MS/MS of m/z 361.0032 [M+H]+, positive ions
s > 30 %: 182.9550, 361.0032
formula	C13H9BrN6O2
fragments	182.9550 C6H4BrN2+
smiles	Cn1cc(-c2noc(-c3cc(Br)cc4[nH]c(=O)[nH]c34)n2)cn1
instrument	Orbitrap ID-X
collision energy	NCE 20/45/60 merged
